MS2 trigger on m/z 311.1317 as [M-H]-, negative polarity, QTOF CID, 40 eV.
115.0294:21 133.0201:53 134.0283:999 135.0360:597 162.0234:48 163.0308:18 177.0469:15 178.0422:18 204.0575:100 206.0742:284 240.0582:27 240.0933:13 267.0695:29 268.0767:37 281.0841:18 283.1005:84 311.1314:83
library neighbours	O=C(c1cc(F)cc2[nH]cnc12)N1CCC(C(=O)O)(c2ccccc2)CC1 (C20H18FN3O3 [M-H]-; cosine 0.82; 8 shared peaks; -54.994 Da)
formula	C17H17FN4O
fragments	206.0742 C10H9FN3O-, 135.0360 C7H4FN2-, 134.0283 C7H3FN2-
smiles	CCN(C(=O)c1cc(F)cc2[nH]cnc12)C(C)c1cccnc1
